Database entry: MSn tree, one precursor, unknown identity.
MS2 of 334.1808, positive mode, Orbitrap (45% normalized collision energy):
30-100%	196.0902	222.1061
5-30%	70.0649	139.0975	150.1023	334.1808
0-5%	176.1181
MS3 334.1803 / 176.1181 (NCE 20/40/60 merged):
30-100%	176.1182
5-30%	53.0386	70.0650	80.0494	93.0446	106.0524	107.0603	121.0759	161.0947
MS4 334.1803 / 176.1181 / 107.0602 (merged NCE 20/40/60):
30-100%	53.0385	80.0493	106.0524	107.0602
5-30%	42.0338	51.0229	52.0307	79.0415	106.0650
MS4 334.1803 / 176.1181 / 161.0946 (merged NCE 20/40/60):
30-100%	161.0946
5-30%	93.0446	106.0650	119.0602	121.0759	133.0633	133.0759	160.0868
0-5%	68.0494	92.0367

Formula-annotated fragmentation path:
C15H24N7S+, minus C5H10N4S gives C10H14N3+, minus C4H7N gives C6H7N2+
C15H24N7S+, minus C5H10N4S gives C10H14N3+, minus CH3 gives C9H11N3+
State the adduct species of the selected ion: [M+H]+
Which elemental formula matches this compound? C15H23N7S
What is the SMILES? n1c(N2CCN(CCn3nccn3)CC2)cc(CC)nc1SC
